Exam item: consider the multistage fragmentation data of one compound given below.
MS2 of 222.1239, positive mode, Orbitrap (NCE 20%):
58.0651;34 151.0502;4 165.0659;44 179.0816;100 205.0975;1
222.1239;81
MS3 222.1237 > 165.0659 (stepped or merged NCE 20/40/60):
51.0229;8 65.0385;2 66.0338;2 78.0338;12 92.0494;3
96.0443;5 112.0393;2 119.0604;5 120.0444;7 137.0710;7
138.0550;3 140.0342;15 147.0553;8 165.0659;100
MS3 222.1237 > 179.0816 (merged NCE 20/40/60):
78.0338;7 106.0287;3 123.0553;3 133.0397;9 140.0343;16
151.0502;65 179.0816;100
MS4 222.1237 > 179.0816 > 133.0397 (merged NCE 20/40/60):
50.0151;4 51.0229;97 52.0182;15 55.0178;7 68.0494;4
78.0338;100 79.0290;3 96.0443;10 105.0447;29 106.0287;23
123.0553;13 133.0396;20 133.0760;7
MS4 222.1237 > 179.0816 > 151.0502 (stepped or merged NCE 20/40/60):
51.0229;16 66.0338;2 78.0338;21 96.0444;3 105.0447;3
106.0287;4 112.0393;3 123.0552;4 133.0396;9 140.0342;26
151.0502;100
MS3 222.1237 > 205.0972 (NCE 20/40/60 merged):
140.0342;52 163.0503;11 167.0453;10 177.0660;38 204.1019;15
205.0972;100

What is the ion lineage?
C11H16N3O2+ -(C3H7N)-> C8H9N2O2+
C11H16N3O2+ -(C2H5N)-> C9H11N2O2+ -(C2H6O)-> C7H5N2O+
C11H16N3O2+ -(C2H5N)-> C9H11N2O2+ -(C2H4)-> C7H7N2O2+
C11H16N3O2+ -(H3N)-> C11H13N2O2+
Anyone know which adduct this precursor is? [M+H]+. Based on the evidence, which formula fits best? C11H15N3O2. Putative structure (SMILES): C1CCNCCN1c1ccc(C(=O)O)cn1.
